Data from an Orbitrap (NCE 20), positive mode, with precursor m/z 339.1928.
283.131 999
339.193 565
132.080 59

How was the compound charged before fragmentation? [M+H]+
Formulas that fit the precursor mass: C18H22N6O (0.0 ppm), C20H25F3O (-0.7 ppm), C15H31FN2OS2 (-2.0 ppm); 20 CHNOPSFCl formulas within 5 ppm
Formula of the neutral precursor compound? C18H22N6O
Proposed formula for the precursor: C18H23N6O+
Assign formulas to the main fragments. 283.131 C14H15N6O+, 132.080 C9H10N+
Which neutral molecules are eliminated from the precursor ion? C4H8 (butene) to 283.131
Q: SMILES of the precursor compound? CC(C)(C)n1ncc2c(=O)[nH]c(N3CCC(c4ccccn4)C3)nc21
